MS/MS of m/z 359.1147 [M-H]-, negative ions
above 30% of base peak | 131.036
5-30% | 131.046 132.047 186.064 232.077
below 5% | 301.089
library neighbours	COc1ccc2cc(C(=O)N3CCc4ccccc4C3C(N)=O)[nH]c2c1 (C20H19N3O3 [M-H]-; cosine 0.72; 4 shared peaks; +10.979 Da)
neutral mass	360.1222
candidate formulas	C20H16N4O3 (-0.7 ppm), C14H22Cl2N6O (-3.4 ppm), C9H18F6N4O4 (-3.5 ppm), C20H19ClF2N2 (+4.1 ppm), C14H24ClF3N2OS (-8.4 ppm); 99 CHNOPSFCl formulas within 10 ppm
formula	C20H16N4O3
fragments	132.047 C8H6NO-
smiles	c1c(C(=O)Nc2cccc(-c3ccc(=O)[nH]n3)c2)[nH]c2cc(OC)ccc12
instrument	Bruker timsTOF Pro 2
collision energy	60 eV
ccs	195.5
